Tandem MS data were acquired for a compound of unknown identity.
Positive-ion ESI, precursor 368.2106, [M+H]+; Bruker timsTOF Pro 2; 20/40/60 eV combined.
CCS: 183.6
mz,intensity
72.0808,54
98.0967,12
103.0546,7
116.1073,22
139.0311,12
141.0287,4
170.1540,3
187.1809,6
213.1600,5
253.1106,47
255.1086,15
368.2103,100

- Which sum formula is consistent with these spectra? C19H30ClN3O2
- SMILES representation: CC1CN(C(C)(C)CNC(=O)NCCc2cccc(Cl)c2)CC(C)O1
